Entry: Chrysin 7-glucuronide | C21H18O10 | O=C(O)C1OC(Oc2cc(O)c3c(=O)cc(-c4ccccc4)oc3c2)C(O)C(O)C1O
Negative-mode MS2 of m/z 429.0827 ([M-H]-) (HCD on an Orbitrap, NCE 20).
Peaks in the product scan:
strong (>30%): 113.0240 253.0496
medium (5-30%): 59.0134 85.0291 95.0134 99.0084 103.0033 175.0243 429.0817
weak (<5%): 71.0135 75.0083 117.0190 129.0189
